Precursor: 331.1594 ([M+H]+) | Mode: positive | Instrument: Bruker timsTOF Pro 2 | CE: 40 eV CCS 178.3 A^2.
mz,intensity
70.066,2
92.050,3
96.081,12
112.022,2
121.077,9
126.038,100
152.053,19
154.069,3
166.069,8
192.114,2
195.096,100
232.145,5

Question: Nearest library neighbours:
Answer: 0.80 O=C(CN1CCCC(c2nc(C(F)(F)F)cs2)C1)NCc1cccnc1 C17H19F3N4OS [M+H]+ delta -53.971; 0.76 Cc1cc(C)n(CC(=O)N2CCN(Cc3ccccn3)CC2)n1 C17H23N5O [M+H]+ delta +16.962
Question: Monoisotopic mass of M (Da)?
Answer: 330.1514
Question: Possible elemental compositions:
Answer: C13H25ClF2N2O3 (-0.2 ppm), C17H22N4OS (+2.1 ppm), C14H20F6N2 (-2.9 ppm), C10H19FN10S (+6.8 ppm), C14H26N4OS2 (-8.1 ppm); 45 CHNOPSFCl formulas within 10 ppm
Question: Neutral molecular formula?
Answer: C17H22N4OS
Question: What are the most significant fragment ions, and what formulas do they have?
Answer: 195.096 C10H15N2S+; 152.053 C8H10NS+; 126.038 C6H8NS+
Question: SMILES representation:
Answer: Cc1csc(C2CCCN(CC(=O)NCc3cccnc3)C2)n1
